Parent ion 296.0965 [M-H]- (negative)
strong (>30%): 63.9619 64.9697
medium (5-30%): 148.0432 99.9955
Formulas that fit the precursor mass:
C14H19NO4S (+1.0 ppm), C14H17ClFN3O (-2.2 ppm), C7H14ClF2N9 (+3.0 ppm), C8H20N5O3PS (+4.5 ppm); 17 CHNOPSFCl formulas within 5 ppm
What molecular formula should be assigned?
C14H19NO4S
State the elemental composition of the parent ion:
C14H18NO4S-
Identify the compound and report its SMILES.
C=CCC(C)NS(=O)(=O)c1cc(C(=O)O)cc(C)c1C
Which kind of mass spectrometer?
Orbitrap ID-X
Collision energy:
60% (normalized)
